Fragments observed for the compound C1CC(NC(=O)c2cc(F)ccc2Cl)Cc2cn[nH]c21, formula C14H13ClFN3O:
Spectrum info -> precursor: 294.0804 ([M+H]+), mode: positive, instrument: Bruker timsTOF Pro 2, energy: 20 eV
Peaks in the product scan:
INTENSE (above 30% of base peak):
121.0766 [C7H9N2+] 294.0813 [C14H14ClFN3O+]
MODERATE (5-30%):
156.9856 [C7H3ClFO+] 174.0126 [C7H6ClFNO+]
FAINT (below 5%):
94.0658
CCS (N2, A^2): 170.1
